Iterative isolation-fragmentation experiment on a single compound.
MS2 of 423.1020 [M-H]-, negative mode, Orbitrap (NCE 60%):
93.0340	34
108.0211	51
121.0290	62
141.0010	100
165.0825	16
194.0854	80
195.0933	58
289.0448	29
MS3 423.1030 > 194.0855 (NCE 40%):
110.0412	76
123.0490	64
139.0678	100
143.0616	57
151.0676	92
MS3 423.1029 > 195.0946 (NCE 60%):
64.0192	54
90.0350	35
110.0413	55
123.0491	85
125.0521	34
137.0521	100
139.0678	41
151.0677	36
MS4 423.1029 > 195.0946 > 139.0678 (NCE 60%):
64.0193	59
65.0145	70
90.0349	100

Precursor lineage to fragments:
C19H20FN2O6S- -(C9H8O5S)-> C10H12FN2O- -(C3H4O)-> C7H8FN2-
Molecular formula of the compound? C19H21FN2O6S. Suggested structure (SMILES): CCOc1ccc(S(=O)(=O)Nc2cc(F)cc(N3CCOCC3)c2)cc1C(=O)O.
